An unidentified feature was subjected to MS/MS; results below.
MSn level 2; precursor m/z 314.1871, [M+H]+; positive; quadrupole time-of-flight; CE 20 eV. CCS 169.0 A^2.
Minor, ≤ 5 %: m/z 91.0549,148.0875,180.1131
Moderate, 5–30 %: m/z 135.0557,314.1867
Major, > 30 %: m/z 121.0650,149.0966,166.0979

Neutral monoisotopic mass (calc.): 313.1790. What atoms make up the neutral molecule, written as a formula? C18H23N3O2. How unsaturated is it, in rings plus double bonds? 9. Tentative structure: COc1ccccc1CC(C)N(C)C(=O)c1cc2n(n1)CCC2.
